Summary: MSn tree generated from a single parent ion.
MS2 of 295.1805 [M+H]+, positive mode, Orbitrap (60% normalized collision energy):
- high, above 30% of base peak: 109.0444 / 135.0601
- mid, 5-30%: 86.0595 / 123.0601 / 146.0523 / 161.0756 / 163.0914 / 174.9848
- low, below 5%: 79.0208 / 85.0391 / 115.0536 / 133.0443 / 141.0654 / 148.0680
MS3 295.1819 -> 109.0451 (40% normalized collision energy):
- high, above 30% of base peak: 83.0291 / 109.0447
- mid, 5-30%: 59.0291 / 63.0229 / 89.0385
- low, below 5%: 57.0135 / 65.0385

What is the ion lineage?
C16H24FN2O2+ -(C9H18N2O2)-> C7H6F+
1. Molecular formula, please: C16H23FN2O2
2. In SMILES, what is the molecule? c1cc(CC2CCN(C(=O)NC(C)COC)C2)ccc1F
